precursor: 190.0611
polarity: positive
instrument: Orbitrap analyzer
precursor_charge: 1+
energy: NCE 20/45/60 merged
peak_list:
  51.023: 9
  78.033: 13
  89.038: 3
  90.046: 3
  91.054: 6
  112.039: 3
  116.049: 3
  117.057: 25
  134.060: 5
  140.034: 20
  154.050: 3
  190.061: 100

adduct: [M+H]+
formula: C9H7N3O2
name: 6-(1H-pyrazol-1-yl)nicotinic acid
smiles: O=C(O)c1ccc(-n2cccn2)nc1
